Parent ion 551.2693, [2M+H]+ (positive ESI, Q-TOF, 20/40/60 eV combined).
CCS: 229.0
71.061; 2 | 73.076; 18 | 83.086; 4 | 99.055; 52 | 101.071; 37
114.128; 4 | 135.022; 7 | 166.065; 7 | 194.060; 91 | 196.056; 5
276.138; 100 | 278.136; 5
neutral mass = 275.1304
formula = C11H21N3O3S
fragments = 135.022 C3H7N2O2S+; 114.128 C7H16N+; 101.071 C4H9N2O+; 99.055 C4H7N2O+; 83.086 C6H11+; 73.076 C3H9N2+
groups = lactam; sulfonamide; piperazine
smiles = CN(C1CCCCC1)S(=O)(=O)N1CCNC(=O)C1
